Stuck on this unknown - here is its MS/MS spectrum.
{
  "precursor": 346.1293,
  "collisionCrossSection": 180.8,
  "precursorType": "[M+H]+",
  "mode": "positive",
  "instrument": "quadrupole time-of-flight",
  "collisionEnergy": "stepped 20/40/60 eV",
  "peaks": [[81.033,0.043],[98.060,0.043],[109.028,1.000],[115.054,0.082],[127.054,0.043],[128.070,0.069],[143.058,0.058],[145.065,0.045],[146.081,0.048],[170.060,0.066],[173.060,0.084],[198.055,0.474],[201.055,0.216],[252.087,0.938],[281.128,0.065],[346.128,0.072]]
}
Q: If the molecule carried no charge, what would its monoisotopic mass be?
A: 345.1212
Q: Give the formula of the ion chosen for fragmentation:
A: C18H20NO6+
Q: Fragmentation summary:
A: 252.087 C12H14NO5+, 201.055 C12H9O3+, 198.055 C12H8NO2+, 173.060 C11H9O2+, 170.060 C11H8NO+, 143.058 C6H9NO3+, 128.070 C6H10NO2+, 109.028 C6H5O2+
Q: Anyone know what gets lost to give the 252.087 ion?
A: C6H6O
Q: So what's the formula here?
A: C18H19NO6
Q: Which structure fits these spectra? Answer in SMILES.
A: O=C(O)CC1CN(C(=O)c2occc2COc2ccccc2)CCO1
